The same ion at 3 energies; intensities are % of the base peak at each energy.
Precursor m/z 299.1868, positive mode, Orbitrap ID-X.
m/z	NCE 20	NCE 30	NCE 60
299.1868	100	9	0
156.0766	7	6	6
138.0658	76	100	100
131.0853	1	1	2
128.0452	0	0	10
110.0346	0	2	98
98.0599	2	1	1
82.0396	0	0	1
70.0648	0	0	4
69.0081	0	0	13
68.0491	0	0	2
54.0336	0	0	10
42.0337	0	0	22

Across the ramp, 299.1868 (C17H23N4O+) is the base peak at the low end and 138.0658 (C6H8N3O+) at the high end.
Question: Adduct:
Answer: [M+H]+
Question: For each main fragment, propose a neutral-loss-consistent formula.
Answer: 138.0658 C6H8N3O+; 110.0346 C4H4N3O+; 42.0337 C2H4N+
Question: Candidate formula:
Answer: C17H22N4O
Question: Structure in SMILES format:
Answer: CCn1nc(C)c(C(=O)N2CCCCCc3ccccc32)n1
